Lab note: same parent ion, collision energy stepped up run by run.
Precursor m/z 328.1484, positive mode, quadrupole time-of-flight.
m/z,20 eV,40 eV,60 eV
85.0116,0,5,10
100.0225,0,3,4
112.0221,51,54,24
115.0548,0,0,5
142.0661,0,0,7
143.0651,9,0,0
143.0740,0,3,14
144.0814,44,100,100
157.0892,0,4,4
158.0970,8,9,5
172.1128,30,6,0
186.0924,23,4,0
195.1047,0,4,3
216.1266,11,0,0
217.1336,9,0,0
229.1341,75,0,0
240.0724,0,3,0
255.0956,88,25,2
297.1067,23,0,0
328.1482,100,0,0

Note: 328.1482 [C18H22N3OS+] is the top peak at low CE, replaced by 144.0814 [C10H10N+] once the energy is high.
1. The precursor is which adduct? [M+H]+
2. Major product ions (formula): 297.1067 C17H17N2OS+, 229.1341 C14H17N2O+, 216.1266 C13H16N2O+, 186.0924 C12H12NO+, 144.0814 C10H10N+, 143.0740 C10H9N+, 112.0221 C5H6NS+
3. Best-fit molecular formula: C18H21N3OS
4. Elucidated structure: Cc1ncsc1CN(C)C(=O)CCc1c[nH]c2c(C)cccc12
5. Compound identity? N-methyl-N-[(4-methyl-1,3-thiazol-5-yl)methyl]-3-(7-methyl-1H-indol-3-yl)propanamide
